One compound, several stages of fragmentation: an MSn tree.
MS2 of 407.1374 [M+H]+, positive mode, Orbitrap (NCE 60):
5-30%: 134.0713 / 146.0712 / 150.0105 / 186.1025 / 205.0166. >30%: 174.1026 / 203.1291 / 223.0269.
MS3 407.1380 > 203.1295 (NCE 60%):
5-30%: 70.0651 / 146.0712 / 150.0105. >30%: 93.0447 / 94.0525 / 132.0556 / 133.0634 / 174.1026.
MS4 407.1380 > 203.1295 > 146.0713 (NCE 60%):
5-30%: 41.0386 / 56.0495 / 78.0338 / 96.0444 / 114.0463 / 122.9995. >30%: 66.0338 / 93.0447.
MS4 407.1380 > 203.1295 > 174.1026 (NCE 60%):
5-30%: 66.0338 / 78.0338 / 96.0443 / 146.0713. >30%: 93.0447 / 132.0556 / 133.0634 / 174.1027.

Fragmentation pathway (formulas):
C21H20ClN6O+ -(C10H5ClN2O)-> C11H15N4+ -(C3H7N)-> C8H8N3+
C21H20ClN6O+ -(C10H5ClN2O)-> C11H15N4+ -(CH3N)-> C10H12N3+
FORMULA	C21H19ClN6O
SMILES	n12ccccc1nnc2C1CCCN(C(=O)c2cc(-c3ccc(Cl)cc3)n[nH]2)C1
